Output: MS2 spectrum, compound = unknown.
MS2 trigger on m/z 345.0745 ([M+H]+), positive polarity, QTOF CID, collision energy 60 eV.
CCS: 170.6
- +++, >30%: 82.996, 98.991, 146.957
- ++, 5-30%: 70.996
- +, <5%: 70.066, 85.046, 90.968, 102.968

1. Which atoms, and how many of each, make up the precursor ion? C14H18FN2O3S2+
2. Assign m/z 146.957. C4H3O2S2+
3. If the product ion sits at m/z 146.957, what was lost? C10H15FN2O
4. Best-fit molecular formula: C14H17FN2O3S2
5. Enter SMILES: O=C(C1CCCN1S(=O)(=O)c1cccs1)N1CCC=C(F)C1
